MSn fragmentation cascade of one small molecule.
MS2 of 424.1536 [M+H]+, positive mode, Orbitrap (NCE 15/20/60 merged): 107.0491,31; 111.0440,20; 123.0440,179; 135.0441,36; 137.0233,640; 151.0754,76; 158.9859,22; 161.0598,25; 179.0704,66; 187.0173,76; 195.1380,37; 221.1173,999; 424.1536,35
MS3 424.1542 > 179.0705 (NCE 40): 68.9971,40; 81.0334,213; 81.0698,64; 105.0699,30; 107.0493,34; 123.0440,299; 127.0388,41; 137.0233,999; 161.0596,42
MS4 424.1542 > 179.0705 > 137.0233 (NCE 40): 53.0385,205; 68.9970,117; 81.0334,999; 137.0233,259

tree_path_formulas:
C19H26N3O6S+ -(C9H15N3O3S)-> C10H11O3+ -(C3H6)-> C7H5O3+
Formula	C19H25N3O6S
Smiles	CCCOc1ccc(C(=O)NS(=O)(=O)c2cnn3c2OCCC3)c(OCCC)c1
